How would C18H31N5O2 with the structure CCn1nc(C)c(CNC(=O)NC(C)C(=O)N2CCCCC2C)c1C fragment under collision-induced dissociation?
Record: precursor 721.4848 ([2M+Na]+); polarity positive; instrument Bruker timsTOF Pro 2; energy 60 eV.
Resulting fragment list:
372.238:100.0 C18H31N5NaO2+
219.111:9.0 C10H16N2NaO2+
193.132:7.8 C9H18N2NaO+
137.110:2.1
Collision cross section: 267.8
